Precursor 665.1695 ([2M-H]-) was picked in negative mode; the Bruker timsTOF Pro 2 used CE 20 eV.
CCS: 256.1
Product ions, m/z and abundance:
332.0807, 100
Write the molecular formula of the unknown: C16H16ClN3O3
Annotate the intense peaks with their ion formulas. 332.0807 C16H15ClN3O3-
